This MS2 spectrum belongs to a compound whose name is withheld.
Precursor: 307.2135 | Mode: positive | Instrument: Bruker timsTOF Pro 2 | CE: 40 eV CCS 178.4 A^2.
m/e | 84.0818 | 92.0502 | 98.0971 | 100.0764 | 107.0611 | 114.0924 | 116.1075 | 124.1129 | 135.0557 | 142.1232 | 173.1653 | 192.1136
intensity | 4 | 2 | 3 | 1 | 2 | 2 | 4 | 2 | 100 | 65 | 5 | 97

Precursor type [M+H]+; M(neutral) = 307.2135 - 1.0073 = 306.2062 Da.
Formula: C16H26N4O2, +2.1 ppm, RDBE 6 (one of 11 candidates at 10 ppm).
Working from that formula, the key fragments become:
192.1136 C10H14N3O+, loss of C6H13NO
173.1653 C9H21N2O+, loss of C7H6N2O
142.1232 C8H16NO+, loss of C8H11N3O
135.0557 C7H7N2O+, loss of C9H20N2O
116.1075 C6H14NO+, loss of C10H13N3O
98.0971 C6H12N+, loss of C10H15N3O2
84.0818 C5H10N+, loss of C11H17N3O2
Fragment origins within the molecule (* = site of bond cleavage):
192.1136 *CCN(C)C(=O)Nc1ccncc1C
173.1653 *N(C)CCN1CC(C)OC(C)C1
142.1232 *CCN1CC(C)OC(C)C1
135.0557 *C(=O)Nc1ccncc1C
The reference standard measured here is 3-{2-[(2R,6S)-2,6-dimethylmorpholin-4-yl]ethyl}-3-methyl-1-(3-methylpyridin-4-yl)urea, C16H26N4O2, Cc1cnccc1NC(=O)N(C)CCN1CC(C)OC(C)C1.
